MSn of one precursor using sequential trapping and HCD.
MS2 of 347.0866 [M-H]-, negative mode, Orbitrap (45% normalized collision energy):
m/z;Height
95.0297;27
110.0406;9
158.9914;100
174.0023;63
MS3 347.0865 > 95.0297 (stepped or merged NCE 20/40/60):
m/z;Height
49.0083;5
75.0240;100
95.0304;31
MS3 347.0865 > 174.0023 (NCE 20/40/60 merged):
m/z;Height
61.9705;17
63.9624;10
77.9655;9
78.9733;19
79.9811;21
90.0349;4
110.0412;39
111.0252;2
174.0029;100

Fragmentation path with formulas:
C17H16FN2O3S- -(C11H12N2O3S)-> C6H4F-
Q: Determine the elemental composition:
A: C17H17FN2O3S
Q: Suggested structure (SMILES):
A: O=C1CCC(NS(=O)(=O)c2ccc(F)cc2)C(c2ccccc2)N1
